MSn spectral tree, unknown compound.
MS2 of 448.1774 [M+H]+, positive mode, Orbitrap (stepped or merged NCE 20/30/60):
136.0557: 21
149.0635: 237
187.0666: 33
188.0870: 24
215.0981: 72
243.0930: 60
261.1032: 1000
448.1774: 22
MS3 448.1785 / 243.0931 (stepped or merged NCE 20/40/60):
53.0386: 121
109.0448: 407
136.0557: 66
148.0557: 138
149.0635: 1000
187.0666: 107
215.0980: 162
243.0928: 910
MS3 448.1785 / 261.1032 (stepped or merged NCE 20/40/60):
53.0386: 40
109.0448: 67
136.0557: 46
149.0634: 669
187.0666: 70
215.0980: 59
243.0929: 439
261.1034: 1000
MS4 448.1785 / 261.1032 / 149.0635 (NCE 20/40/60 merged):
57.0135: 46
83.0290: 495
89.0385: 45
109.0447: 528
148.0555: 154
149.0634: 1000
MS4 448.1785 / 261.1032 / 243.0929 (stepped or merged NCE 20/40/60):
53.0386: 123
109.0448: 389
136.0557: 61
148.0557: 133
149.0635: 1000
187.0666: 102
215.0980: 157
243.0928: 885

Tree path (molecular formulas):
C24H23FN5O3+, minus C10H11N3O2 gives C14H12FN2O+
Question: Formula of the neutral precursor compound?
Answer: C24H22FN5O3
Question: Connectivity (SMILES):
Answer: Cc1ccc(-n2nc(C(=O)Nc3cccc(C4(C)NC(=O)NC4=O)c3)c3c2CCC3)c(F)c1
